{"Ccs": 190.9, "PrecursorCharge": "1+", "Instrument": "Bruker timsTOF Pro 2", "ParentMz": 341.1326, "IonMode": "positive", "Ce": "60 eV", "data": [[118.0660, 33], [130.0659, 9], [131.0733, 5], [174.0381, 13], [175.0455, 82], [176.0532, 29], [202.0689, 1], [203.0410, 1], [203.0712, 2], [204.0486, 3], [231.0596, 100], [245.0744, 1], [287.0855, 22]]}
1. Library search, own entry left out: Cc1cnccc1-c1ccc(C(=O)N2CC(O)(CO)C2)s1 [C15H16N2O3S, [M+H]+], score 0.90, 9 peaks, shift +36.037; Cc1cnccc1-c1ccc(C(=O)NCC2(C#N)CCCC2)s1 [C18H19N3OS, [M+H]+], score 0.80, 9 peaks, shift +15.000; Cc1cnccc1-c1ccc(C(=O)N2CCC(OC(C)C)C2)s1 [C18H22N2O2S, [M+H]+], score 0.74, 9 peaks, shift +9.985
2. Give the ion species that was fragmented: [M+H]+
3. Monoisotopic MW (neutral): 340.1245
4. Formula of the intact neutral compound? C19H20N2O2S
5. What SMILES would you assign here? Cc1cnccc1-c1ccc(C(=O)N2CCC3(CC=CCO3)C2)s1
